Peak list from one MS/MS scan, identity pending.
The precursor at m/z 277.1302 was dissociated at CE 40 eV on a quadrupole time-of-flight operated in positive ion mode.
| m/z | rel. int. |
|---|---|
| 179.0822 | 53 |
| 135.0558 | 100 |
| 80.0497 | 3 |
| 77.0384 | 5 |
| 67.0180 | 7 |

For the [M+H]+ case the neutral comes to 277.1302 - 1.0073 = 276.1229 Da.
Against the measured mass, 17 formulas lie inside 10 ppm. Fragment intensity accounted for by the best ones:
C10H17FN4O4 -1.7 ppm, 40%
C13H16N4O3 +2.5 ppm, 100%
C8H17ClN8O +5.6 ppm, 40%
C11H13FN8 -6.5 ppm, 68%
No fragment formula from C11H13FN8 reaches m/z 179.0822, yet C13H16N4O3 explains it as C9H11N2O2+.
Going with C13H16N4O3 here - most fragments fit it, +2.5 ppm off, RDBE 8.
Fragment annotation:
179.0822 C9H11N2O2+, loss of C4H6N2O
135.0558 C7H7N2O+, loss of C6H10N2O2
67.0180 C4H3O+, loss of C9H14N4O2
Structural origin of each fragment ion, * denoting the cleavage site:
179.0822 *C(=O)c1n[nH]c2c1CC(C)OC2C
Spectrum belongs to rac-(5R,7S)-5,7-dimethyl-N-[(1,2-oxazol-3-yl)methyl]-1H,4H,5H,7H-pyrano[3,4-c]pyrazole-3-carboxamide (C13H16N4O3); structure given as CC1Cc2c(C(=O)NCc3ccon3)n[nH]c2C(C)O1.
